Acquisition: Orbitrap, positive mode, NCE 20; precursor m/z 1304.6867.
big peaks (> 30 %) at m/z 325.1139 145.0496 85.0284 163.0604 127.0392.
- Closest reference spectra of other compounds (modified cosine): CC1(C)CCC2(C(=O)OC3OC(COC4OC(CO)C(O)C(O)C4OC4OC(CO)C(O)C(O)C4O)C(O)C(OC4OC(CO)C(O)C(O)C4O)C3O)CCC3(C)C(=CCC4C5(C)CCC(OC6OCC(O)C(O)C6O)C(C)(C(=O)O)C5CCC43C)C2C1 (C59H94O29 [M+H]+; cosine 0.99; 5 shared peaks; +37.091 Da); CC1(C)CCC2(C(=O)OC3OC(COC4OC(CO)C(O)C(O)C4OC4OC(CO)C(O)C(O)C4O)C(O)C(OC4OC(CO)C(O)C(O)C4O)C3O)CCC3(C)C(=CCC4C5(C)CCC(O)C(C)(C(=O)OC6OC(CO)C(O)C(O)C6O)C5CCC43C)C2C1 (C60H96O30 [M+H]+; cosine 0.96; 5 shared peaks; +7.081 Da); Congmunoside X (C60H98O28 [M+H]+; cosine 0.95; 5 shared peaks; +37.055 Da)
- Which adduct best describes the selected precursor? [M+NH4]+
- What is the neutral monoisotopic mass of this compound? 1286.6507
- Suggest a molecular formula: C60H102O29
- Fragment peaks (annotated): 325.1139 C12H21O10+, 163.0604 C6H11O5+, 145.0496 C6H9O4+, 127.0392 C6H7O3+, 85.0284 C4H5O2+
- Natural-product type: Terpenoids / Triterpenoids / Cucurbitane triterpenoids
- Deduced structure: OC1C(OCC2OC(OC3CCC4C(=CCC5C4(C)C(O)CC4(C)C(C(C)CCC(OC6OC(COC7OC(CO)C(O)C(O)C7O)C(O)C(O)C6OC6OC(CO)C(O)C(O)C6O)C(C)(C)O)CCC54C)C3(C)C)C(O)C(O)C2O)OC(CO)C(O)C1O
- Identify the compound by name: Mogroside V
- What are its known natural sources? Siraitia grosvenorii, Siraitia siamensis
